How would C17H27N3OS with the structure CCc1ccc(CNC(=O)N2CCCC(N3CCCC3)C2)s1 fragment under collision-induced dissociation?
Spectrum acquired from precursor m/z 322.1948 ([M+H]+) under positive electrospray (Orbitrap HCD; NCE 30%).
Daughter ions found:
#m/e Abundance annotation
322.1949 54 C17H28N3OS+
198.1601 93 C10H20N3O+
196.1444 35 C10H18N3O+
181.1336 144 C10H17N2O+
127.0864 69 C6H11N2O+
125.0418 999 C7H9S+
84.0806 236 C5H10N+
